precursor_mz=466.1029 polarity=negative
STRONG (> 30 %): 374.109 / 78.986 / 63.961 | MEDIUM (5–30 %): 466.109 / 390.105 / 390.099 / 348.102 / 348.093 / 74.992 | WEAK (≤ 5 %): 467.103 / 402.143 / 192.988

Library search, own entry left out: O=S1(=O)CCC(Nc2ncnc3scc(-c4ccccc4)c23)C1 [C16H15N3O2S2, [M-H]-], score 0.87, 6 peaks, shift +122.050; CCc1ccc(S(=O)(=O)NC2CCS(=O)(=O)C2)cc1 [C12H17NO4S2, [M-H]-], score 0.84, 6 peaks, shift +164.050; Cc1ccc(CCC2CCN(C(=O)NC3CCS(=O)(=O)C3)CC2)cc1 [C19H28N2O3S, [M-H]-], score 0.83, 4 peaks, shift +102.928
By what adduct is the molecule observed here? [M-H]-
So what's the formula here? C21H26ClN3O3S2
Annotate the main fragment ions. 374.109 C19H21ClN3OS-, 348.093 C17H19ClN3OS-, 78.986 CH3O2S-, 74.992 C2H3OS-, 63.961 O2S-
Any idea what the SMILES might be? O=C(CN1CCN(Cc2ccc(-c3ccccc3Cl)s2)CC1)NC1CCS(=O)(=O)C1
Instrument: Bruker timsTOF Pro 2
Collision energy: 40 eV
CCS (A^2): 220.2
